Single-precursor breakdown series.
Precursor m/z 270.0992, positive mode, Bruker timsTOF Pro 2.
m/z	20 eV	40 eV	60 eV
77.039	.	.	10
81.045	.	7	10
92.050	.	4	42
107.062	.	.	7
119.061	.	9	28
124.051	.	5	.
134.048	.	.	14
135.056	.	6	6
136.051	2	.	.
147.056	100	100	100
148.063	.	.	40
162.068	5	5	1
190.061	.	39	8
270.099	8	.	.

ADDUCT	[M+H]+
FORMULA	C13H11N5O2
SMILES	c1cncc(C(=O)NCc2ccc3[nH]c(=O)[nH]c3c2)n1
